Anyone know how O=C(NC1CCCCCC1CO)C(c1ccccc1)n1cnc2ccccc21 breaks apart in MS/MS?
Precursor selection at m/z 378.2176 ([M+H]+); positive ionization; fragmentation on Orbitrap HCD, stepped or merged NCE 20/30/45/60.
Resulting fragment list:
{"ms2": {"232.1698": [1.00, "C15H22NO+"], "106.0648": [1.00, "C7H8N+"], "378.2186": [0.33, "C23H28N3O2+"], "91.0539": [0.21, "C7H7+"], "67.0539": [0.20, "C5H7+"], "79.0539": [0.14, "C6H7+"], "109.1008": [0.10, "C8H13+"], "126.1275": [0.10, "C8H16N+"], "142.1223": [0.09, "C8H16NO+"], "201.0771": [0.09, "C12H11NO2+"], "119.0601": [0.08, "C7H7N2+"], "81.0695": [0.07, "C6H9+"], "136.0756": [0.06, "C8H10NO+"], "112.1117": [0.06, "C7H14N+"], "55.0540": [0.05, "C4H7+"], "124.1117": [0.05, "C8H14N+"]}}
